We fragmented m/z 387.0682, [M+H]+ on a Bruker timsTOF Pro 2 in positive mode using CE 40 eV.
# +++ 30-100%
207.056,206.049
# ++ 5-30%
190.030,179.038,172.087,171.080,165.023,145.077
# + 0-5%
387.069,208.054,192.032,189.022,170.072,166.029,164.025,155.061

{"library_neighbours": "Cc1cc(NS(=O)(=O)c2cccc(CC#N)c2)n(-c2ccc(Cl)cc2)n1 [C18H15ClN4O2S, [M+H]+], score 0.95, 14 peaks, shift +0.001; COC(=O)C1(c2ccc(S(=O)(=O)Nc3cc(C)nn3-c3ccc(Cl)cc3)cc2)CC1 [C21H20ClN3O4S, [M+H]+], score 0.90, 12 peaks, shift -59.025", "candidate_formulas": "C18H15ClN4O2S (+1.3 ppm), C24H15FS2 (+2.6 ppm), C12H17Cl2F5N2O2 (+5.7 ppm); 214 CHNOPSFCl formulas within 10 ppm", "formula": "C18H15ClN4O2S", "precursor_ion": "C18H16ClN4O2S+", "smiles": "Cc1cc(NS(=O)(=O)c2cccc(CC#N)c2)n(-c2cccc(Cl)c2)n1"}
